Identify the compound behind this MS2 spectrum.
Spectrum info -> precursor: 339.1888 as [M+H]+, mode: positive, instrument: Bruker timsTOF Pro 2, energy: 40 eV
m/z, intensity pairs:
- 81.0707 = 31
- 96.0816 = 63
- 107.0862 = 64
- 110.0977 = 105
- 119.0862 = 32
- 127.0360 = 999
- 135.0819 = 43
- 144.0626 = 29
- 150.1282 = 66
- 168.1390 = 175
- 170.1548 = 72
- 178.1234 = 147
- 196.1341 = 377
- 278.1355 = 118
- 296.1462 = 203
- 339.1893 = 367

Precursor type [M+H]+; M(neutral) = 339.1888 - 1.0073 = 338.1815 Da.
My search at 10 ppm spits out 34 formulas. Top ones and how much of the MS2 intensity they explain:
C11H24F2N8S +0.7 ppm, 50%
C18H24F2N2O2 +2.8 ppm, 90%
C11H21F3N8O +7.3 ppm, 78%
C13H22F4N6 -7.9 ppm, 50%
C18H24F2N2O2 (+2.8 ppm, RDBE 7) gives the best fit to the product ions.
Peak-by-peak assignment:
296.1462 C16H20F2NO2+, loss of C2H5N
278.1355 C16H18F2NO+, loss of C2H7NO
196.1341 C11H18NO2+, loss of C7H7F2N
170.1548 C10H20NO+, loss of C8H5F2NO
168.1390 C10H18NO+, loss of C8H7F2NO
150.1282 C10H16N+, loss of C8H9F2NO2
127.0360 C7H5F2+, loss of C11H20N2O2
110.0977 C7H12N+, loss of C11H13F2NO2
96.0816 C6H10N+, loss of C12H15F2NO2
Spectrum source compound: CN1CCC(C2OCCC2C(=O)NCc2ccc(F)cc2F)CC1, C18H24F2N2O2.
